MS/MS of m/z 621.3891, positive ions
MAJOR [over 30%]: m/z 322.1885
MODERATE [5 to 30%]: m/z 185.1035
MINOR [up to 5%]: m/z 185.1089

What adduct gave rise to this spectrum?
[2M+Na]+
Molecular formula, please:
C18H25N3O
Determine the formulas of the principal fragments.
322.1885 C18H25N3NaO+
What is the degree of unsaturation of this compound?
8
Does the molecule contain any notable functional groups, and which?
urea, pyridine, pyrrolidine
Give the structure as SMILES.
C12CCC(C1)CC2NC(=O)N1CCCC1c1cccc(C)n1
Which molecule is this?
N-{bicyclo[2.2.1]heptan-2-yl}-2-(6-methylpyridin-2-yl)pyrrolidine-1-carboxamide
MS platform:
Bruker timsTOF Pro 2
Which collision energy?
40 eV
Collision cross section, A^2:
251.0
